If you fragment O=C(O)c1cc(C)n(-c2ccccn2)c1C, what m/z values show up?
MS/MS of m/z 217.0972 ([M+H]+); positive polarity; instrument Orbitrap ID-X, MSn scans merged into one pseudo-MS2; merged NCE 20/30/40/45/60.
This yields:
94.0650 93 C6H8N+
117.0572 157
132.0807 268
157.0759 213 C10H9N2+
158.0838 130 C10H10N2+
171.0916 65 C11H11N2+
173.1072 999 C11H13N2+
217.0972 158 C12H13N2O2+
